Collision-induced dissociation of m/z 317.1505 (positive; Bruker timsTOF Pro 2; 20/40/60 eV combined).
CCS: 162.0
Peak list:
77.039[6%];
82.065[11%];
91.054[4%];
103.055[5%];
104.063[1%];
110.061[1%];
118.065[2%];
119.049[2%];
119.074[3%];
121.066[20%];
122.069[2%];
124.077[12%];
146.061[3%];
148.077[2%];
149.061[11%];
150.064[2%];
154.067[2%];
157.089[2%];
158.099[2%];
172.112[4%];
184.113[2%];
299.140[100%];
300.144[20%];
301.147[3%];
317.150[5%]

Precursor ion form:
[M+H]+
Monoisotopic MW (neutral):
316.1423
Neutral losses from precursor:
H2O (water) to 299.140
Substructure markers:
91.054 = benzyl/tropylium, 77.039 = phenyl
Elemental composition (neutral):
C17H20N2O4
Substructures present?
carboxylic acid, amide, benzene ring
Please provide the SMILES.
Cc1cc(CNC(=O)C(C)c2c(C)noc2C)ccc1C(=O)O
Assigned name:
4-{[2-(3,5-dimethyl-1,2-oxazol-4-yl)propanamido]methyl}-2-methylbenzoic acid
